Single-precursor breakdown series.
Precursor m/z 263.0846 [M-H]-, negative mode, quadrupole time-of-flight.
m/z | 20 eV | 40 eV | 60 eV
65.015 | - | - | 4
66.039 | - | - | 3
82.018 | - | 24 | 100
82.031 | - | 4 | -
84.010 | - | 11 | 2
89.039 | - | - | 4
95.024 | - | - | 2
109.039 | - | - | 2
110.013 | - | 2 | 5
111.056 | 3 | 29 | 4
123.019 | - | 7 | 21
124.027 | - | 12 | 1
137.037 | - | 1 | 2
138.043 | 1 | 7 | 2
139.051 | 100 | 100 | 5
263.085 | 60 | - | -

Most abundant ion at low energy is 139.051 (C6H7N2O2-); at high energy it is 82.018 (C3H2N2O-).
Fragments	139.051 C6H7N2O2-, 124.027 C5H4N2O2-, 123.019 C5H3N2O2-, 111.056 C5H7N2O-, 84.010 C3H2NO2-, 82.018 C3H2N2O-
Formula	C13H13FN2O3
Smiles	O=C1NC2(CC2)C(=O)NC1Cc1ccc(O)c(F)c1
